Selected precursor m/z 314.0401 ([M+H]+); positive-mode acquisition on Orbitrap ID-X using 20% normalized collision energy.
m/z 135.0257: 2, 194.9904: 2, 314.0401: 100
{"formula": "C17H12ClNOS", "groups": "ketone, thioether, benzene ring, pyridine, aryl chloride", "smiles": "O=C(CSc1ccnc2cc(Cl)ccc12)c1ccccc1", "name": "2-[(7-chloro-4-quinolinyl)sulfanyl]-1-phenylethanone"}
